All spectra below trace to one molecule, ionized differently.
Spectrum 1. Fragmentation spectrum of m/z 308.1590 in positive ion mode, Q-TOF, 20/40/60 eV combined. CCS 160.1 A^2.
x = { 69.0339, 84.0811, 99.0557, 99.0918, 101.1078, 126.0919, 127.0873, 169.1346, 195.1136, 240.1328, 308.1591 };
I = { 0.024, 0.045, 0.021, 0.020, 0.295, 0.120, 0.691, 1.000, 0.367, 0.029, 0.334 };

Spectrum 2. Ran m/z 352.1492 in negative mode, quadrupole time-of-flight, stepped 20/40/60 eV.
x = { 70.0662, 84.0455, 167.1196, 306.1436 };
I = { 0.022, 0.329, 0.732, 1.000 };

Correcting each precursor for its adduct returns 307.1517 from 308.1590 as [M+H]+; 307.1510 from 352.1492 as [M+HCOO]-.
Q: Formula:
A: C13H20F3N3O2
Q: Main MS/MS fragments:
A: from the [M+HCOO]- precursor, 306.1436 C13H19F3N3O2-, 84.0455 C4H6NO-
Q: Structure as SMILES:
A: O=C(NCCC(F)(F)F)N1CCCN(C(=O)C2CC2)CC1
Q: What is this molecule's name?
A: 4-cyclopropanecarbonyl-N-(3,3,3-trifluoropropyl)-1,4-diazepane-1-carboxamide
